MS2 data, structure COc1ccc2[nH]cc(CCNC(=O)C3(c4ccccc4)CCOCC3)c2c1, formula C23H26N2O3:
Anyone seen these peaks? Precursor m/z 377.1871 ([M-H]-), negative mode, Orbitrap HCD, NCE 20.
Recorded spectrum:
big peaks: [377.1852 [C23H25N2O3-]]
mid-size peaks: [41.9979 [CNO-]; 215.0810 [C12H11N2O2-]; 362.1619 [C22H22N2O3-]]
small peaks: [159.0802 [C11H11O-]]
